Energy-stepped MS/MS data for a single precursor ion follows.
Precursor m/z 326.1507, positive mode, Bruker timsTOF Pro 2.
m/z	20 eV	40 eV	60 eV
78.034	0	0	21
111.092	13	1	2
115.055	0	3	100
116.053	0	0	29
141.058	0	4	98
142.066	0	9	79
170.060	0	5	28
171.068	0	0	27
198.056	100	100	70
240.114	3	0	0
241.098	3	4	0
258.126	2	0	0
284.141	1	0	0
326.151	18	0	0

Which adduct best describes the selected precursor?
[M+H]+
For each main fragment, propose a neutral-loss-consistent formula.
198.056 C12H8NO2+, 171.068 C11H9NO+, 170.060 C11H8NO+, 142.066 C10H8N+, 141.058 C10H7N+, 111.092 C6H11N2+, 78.034 C5H4N+
Molecular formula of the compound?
C18H19N3O3
2D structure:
C(=O)(c1ccc(Oc2cccnc2)cc1)N1CCNC(=O)CC1C
